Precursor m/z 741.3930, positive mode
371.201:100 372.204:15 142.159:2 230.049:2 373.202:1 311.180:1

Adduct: [2M+H]+
Formula: C18H30N2O4S
Smiles: CC(=O)N1CC2(C1)C(C(=O)N1CC(C)(C)CC(C)(C)C1)CCS2(=O)=O
Name: 2-acetyl-8-(3,3,5,5-tetramethylpiperidine-1-carbonyl)-5lambda6-thia-2-azaspiro[3.4]octane-5,5-dione
Instrument: Bruker timsTOF Pro 2
Collision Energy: 40 eV
Ccs: 277.5
